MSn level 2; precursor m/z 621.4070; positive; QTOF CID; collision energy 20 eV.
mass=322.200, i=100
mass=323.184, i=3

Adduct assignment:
[2M+Na]+
State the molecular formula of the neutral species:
C16H29NO4
